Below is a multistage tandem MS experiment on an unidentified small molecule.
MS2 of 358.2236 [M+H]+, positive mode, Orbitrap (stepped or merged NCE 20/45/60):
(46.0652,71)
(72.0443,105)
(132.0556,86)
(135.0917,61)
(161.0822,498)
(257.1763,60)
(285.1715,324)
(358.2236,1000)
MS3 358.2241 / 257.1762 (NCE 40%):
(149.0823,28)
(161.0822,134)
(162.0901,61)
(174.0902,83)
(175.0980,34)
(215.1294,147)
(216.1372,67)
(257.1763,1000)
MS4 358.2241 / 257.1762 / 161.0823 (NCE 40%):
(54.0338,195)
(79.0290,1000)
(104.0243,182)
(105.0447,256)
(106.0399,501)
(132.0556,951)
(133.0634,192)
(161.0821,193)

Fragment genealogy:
C19H28N5O2+, minus C4H7NO2 gives C15H21N4+, minus C7H12 gives C8H9N4+
Q: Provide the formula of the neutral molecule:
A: C19H27N5O2
Q: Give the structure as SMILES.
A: c1(CC)nc(C#N)cc(N2CCC(C3CCC(C(=O)N(C)C)O3)CC2)n1
